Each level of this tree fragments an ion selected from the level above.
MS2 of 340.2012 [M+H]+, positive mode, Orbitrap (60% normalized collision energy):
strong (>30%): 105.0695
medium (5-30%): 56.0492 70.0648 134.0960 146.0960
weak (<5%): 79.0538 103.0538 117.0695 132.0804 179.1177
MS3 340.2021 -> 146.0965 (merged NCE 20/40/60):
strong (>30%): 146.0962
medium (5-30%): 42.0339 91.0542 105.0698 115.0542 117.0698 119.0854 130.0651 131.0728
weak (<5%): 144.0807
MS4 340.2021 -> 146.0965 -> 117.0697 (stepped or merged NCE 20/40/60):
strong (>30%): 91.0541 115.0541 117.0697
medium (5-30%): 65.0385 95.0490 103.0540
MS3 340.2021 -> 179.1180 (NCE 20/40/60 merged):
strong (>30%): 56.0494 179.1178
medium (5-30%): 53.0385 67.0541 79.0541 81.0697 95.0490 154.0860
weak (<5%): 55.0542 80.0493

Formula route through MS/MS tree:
C20H26N3O2+ -(C10H14N2O2)-> C10H12N+ -(CH3N)-> C9H9+
C20H26N3O2+ -(C10H11NO)-> C10H15N2O+
Formula: C20H25N3O2
Annotated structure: O=C1NCCCN(Cc2noc3c2CCCC3)C1Cc1ccccc1
